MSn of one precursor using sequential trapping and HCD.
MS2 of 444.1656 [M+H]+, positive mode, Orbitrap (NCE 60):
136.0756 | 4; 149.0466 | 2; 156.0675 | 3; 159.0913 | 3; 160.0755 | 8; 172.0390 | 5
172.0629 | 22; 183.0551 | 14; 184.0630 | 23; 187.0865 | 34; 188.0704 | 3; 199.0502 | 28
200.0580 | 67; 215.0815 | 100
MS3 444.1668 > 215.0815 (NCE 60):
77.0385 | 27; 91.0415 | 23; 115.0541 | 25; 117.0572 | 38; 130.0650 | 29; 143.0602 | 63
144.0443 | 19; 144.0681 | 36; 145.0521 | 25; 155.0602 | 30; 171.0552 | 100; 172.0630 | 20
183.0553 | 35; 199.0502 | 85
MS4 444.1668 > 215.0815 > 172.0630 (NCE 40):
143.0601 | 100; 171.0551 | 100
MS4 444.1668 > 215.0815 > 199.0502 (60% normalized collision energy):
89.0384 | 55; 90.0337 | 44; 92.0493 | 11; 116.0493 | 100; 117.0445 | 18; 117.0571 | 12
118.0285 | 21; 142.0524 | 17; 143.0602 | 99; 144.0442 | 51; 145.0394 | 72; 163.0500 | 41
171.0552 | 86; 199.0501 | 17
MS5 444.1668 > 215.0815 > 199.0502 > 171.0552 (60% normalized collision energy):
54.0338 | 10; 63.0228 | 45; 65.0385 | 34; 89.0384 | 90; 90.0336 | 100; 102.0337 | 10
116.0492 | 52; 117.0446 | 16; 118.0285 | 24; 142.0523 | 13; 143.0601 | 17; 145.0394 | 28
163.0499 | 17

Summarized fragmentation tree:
C24H22N5O4+ -(C12H11N3O2)-> C12H11N2O2+ -(C2H3O)-> C10H8N2O+
C24H22N5O4+ -(C12H11N3O2)-> C12H11N2O2+ -(CH4)-> C11H7N2O2+ -(CO)-> C10H7N2O+
Give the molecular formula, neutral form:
C24H21N5O4
Please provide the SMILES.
COc1ccccc1-c1ccc(=O)n(CC(=O)Nc2ccccc2-c2ccc(=O)n(C)n2)n1
